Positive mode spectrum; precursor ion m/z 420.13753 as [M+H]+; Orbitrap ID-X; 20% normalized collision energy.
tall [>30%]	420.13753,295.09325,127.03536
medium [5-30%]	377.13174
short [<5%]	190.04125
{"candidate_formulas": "C26H17F4N (+1.3 ppm), C14H27ClFN3O6S (+2.2 ppm), C20H19F2N3O5 (+2.3 ppm), C12H23F6N3O4S (-2.6 ppm), C13H22ClF4N7S (+4.9 ppm); 93 CHNOPSFCl formulas within 5 ppm", "formula": "C20H19F2N3O5", "smiles": "O=C1c2c(O)c(=O)c(C(=O)NCc3ccc(F)cc3F)cn2CC2OCCC(C)N12", "name": "Dolutegravir"}
